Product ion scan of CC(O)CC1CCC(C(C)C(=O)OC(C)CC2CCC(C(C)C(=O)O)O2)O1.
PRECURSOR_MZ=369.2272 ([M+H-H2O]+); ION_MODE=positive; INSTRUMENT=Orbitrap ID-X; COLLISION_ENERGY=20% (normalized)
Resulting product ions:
# Strong, over 30%
167.1069, 185.1177
# Medium, 5 to 30%
93.0698, 111.0804, 121.1012, 143.0703, 149.0963
